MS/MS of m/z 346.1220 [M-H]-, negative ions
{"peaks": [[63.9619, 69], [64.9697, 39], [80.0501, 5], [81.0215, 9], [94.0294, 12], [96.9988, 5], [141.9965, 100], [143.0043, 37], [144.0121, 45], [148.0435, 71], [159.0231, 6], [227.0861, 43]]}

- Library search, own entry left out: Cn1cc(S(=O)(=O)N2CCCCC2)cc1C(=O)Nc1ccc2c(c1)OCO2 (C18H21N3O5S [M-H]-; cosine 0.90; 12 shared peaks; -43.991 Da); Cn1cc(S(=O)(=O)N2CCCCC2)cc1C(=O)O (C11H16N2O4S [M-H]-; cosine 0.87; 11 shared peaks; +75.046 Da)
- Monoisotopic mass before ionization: 347.1304
- Provide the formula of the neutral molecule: C17H21N3O3S
- Give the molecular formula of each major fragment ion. 227.0861 C10H15N2O2S-; 159.0231 C5H7N2O2S-; 148.0435 C5H10NO2S-; 144.0121 C5H6NO2S-; 143.0043 C5H5NO2S-; 141.9965 C5H4NO2S-; 64.9697 HO2S-; 63.9619 O2S-
- Which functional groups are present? amide, sulfonamide, benzene ring, piperidine
- Top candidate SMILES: Cn1cc(S(=O)(=O)N2CCCCC2)cc1C(=O)Nc1ccccc1
- Exam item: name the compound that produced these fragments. 1-METHYL-N-PHENYL-4-(PIPERIDINE-1-SULFONYL)-1H-PYRROLE-2-CARBOXAMIDE
- Instrument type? Orbitrap ID-X
- Collision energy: NCE 60
